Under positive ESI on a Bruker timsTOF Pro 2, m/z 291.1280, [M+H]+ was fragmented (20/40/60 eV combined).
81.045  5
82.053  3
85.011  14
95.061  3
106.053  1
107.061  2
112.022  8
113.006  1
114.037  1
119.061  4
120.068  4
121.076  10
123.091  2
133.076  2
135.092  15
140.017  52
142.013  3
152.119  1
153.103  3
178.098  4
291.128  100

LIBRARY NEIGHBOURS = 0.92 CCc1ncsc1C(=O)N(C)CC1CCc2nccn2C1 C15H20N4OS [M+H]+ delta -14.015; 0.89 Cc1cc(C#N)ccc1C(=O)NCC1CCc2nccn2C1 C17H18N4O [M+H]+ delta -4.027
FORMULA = C14H18N4OS
FRAGMENTS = 140.017 C6H6NOS+, 135.092 C8H11N2+, 121.076 C7H9N2+, 112.022 C5H6NS+, 81.045 C4H5N2+
SMILES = CCc1ncsc1C(=O)NCC1CCc2nccn2C1
NAME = 4-ethyl-N-({5H,6H,7H,8H-imidazo[1,2-a]pyridin-6-yl}methyl)-1,3-thiazole-5-carboxamide
